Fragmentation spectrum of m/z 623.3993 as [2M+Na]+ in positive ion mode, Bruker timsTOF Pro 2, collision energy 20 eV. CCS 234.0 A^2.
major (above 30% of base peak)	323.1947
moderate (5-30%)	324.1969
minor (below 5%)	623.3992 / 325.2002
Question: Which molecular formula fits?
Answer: C15H28N2O4
Question: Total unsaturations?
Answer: 3
